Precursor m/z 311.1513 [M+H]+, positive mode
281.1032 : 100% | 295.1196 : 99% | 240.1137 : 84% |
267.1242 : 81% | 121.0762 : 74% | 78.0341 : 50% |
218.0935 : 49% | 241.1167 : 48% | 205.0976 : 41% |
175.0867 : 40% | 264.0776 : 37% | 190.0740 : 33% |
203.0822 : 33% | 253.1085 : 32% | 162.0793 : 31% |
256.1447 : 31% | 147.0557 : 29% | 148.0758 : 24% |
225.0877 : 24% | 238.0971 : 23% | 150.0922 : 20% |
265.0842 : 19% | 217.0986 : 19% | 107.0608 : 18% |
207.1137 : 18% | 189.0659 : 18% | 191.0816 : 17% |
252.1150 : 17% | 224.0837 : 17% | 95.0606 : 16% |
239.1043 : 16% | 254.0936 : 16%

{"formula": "C17H18N4O2", "precursor_ion": "C17H19N4O2+", "smiles": "Cc1noc2nc(C(C)C)cc(C(=O)N(C)c3ccccn3)c12", "instrument": "Bruker timsTOF Pro 2", "collision_energy": "40 eV", "ccs": "170.9"}
